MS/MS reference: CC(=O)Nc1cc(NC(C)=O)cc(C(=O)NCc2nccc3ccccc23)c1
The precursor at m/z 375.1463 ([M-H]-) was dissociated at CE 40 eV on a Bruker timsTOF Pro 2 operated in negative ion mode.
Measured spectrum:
Major: 107.061, 149.074, 183.056, 191.083, 291.129, 333.134
Moderate: 133.040, 272.105, 273.134, 333.129, 333.143, 375.152
CCS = 204.7
